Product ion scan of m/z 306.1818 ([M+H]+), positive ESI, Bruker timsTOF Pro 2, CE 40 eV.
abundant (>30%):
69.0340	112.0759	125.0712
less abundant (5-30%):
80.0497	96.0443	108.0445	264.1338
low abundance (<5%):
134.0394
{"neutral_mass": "305.1739", "formula": "C16H23N3O3", "smiles": "CCOCC(=O)N1CCC(C(=O)Nc2cc(C)ccn2)CC1"}
